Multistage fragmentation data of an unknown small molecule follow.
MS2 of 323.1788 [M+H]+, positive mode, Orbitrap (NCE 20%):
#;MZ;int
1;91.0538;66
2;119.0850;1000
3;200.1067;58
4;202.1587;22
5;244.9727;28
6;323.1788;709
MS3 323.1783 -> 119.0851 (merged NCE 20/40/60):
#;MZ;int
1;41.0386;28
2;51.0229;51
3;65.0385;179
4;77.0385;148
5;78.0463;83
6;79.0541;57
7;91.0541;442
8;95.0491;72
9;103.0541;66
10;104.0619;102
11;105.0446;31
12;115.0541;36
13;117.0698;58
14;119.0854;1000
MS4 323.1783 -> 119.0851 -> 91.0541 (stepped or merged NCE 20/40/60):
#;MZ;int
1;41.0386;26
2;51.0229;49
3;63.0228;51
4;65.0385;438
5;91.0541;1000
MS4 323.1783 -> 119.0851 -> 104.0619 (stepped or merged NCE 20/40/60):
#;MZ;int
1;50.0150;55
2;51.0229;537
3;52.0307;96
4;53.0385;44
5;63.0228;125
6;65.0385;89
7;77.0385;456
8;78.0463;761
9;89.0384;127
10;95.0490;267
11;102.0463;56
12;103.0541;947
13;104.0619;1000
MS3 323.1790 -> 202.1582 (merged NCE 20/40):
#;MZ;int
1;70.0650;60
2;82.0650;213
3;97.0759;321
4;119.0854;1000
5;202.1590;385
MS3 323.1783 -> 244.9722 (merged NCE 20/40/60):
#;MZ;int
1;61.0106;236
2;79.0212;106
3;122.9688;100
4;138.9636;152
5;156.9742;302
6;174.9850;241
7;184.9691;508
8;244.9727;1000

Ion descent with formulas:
C17H27N2O2S+ -(C8H16N2O2S)-> C9H11+ -(C2H4)-> C7H7+
C17H27N2O2S+ -(C8H16N2O2S)-> C9H11+ -(CH3)-> C8H8+
C17H27N2O2S+ -(C3H7NO2S)-> C14H20N+
formula	C17H26N2O2S
smiles	N1(Cc2cc(C)ccc2C)CCCC(NS(=O)(=O)C2CC2)C1
name	N-{1-[(2,5-dimethylphenyl)methyl]piperidin-3-yl}cyclopropanesulfonamide
